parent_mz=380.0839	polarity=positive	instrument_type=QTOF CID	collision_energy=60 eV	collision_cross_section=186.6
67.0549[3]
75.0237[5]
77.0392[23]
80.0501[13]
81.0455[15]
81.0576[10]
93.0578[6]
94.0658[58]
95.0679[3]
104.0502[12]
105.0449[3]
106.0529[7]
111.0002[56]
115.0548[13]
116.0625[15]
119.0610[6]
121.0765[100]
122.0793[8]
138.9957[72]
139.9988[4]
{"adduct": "[M+H]+", "formula": "C17H18ClN3O3S", "smiles": "O=C(NC1CCc2[nH]ncc2C1)C1(S(=O)(=O)c2ccc(Cl)cc2)CC1"}
